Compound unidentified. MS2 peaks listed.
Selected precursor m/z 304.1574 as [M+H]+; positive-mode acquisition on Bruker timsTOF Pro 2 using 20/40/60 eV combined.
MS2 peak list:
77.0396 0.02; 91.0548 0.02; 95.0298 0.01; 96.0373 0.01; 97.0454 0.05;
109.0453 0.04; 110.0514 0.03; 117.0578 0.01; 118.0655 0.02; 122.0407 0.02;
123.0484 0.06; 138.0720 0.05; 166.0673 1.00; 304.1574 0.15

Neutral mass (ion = [M+H]+): 304.1574 - 1.0073 = 303.1501 Da.
formula_candidates=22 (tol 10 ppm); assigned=C15H18FN5O; error=+1.9 ppm; rdbe=9
So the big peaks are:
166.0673 C9H9FNO+, loss of C6H10N4
138.0720 C8H9FN+, loss of C7H10N4O
123.0484 C7H6FN+, loss of C8H13N4O
109.0453 C7H6F+, loss of C8H13N5O; fluorobenzyl
97.0454 C6H6F+, loss of C9H13N5O
Bond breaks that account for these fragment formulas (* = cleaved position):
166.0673 *C(=O)c1ccc(N(C)C)cc1F
138.0720 *c1ccc(N(C)C)cc1F
97.0454 *c1ccc(*)c(F)c1
Taken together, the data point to Cc1nnc(NC(=O)c2ccc(N(C)C)cc2F)n1C1CC1 (C15H18FN5O).
